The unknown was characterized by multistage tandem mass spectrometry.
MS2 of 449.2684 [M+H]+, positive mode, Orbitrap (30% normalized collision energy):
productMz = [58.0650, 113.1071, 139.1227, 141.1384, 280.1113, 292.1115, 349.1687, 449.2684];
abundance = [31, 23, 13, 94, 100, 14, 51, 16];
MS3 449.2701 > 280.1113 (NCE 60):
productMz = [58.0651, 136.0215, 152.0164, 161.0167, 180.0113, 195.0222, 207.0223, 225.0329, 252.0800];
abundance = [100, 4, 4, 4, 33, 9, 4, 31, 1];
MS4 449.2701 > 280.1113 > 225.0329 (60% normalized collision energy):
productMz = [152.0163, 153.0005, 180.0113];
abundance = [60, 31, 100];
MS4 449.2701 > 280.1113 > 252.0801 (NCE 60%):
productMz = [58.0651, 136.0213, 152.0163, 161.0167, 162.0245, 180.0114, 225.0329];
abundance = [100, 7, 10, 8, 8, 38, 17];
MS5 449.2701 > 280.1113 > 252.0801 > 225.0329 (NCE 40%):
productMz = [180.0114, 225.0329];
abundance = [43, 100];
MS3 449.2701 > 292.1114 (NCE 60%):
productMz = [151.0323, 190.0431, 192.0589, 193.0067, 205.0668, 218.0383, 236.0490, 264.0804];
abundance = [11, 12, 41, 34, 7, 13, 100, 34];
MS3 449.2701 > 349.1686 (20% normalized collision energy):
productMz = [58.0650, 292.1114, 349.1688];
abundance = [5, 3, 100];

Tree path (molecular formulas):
C22H37N6O2S+ -(C9H19N3)-> C13H18N3O2S+ -(C2H4)-> C11H14N3O2S+
C22H37N6O2S+ -(C8H19N3)-> C14H18N3O2S+
C22H37N6O2S+ -(C5H12N2)-> C17H25N4O2S+
{"formula": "C22H36N6O2S", "smiles": "CCOC(=O)c1sc2nc(CN(C)C)nc(N(C)CCCN3CCN(C)CC3)c2c1C"}
